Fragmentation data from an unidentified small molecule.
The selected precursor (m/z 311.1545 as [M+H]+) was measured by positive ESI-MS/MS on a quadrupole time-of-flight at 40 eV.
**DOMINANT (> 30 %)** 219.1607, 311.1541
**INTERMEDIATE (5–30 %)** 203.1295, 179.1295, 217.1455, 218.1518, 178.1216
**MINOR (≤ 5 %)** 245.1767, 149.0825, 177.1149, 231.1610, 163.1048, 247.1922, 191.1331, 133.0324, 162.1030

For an [M+H]+ ion, the uncharged species has mass 311.1545 - 1.0073 = 310.1472 Da.
Formula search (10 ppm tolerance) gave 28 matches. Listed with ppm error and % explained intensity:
C9H17F3N8O -1.7 ppm, 89%
C12H16F2N8 +2.0 ppm, 35%
C14H22N4O2S +2.8 ppm, 96%
C9H20F2N8S -8.9 ppm, 91%
m/z 247.1922 unexplained by C9H20F2N8S; explained by C14H22N4O2S as C14H23N4+.
Preferred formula C14H22N4O2S -- +2.8 ppm, RDBE 6, strongest fragment support.
Fragments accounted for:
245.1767 C14H21N4+, loss of H2O2S
219.1607 C12H19N4+, loss of C2H4O2S
217.1455 C12H17N4+, loss of C2H6O2S
203.1295 C11H15N4+, loss of C3H8O2S
179.1295 C9H15N4+, loss of C5H8O2S
Portions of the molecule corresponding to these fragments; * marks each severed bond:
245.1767 *CCCC(*)CNc1cc(N2CCCCC2)ncn1
219.1607 *CC(*)CNc1cc(N2CCCCC2)ncn1
217.1455 *CC(*)CNc1cc(N2CCCCC2)ncn1
203.1295 *C(*)CNc1cc(N2CCCCC2)ncn1
Hence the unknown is O=S1(=O)CCCC1CNc1cc(N2CCCCC2)ncn1, corresponding to C14H22N4O2S.
